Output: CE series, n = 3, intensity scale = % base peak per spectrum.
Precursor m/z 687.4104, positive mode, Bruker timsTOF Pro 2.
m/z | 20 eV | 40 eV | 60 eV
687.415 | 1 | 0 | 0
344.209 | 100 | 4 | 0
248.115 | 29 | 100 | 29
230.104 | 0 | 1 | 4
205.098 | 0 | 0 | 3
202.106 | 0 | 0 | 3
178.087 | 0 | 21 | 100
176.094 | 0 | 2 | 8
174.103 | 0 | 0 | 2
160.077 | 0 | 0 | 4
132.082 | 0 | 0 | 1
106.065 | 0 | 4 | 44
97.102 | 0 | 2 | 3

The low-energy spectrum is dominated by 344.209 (C18H26N5O2+), the high-energy spectrum by 178.087 (C10H12NO2+).
Q: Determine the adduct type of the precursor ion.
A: [2M+H]+
Q: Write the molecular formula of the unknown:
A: C18H25N5O2
Q: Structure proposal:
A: [nH]1nnnc1Cc1ccc(NC(=O)C(C)OC2CCCCCC2)cc1
